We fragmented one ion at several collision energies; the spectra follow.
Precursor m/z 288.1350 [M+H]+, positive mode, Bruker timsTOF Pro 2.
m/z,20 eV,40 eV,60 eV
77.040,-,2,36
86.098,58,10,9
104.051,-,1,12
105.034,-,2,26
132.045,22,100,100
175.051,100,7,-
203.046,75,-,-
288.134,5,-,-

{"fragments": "203.046 C10H7N2O3+; 175.051 C9H7N2O2+; 86.098 C5H12N+; 77.040 C6H5+", "formula": "C15H17N3O3", "smiles": "CC1CCN(C(=O)Cn2c(=O)[nH]c(=O)c3ccccc32)C1", "name": "1-[2-(3-methylpyrrolidin-1-yl)-2-oxoethyl]-1,2,3,4-tetrahydroquinazoline-2,4-dione"}
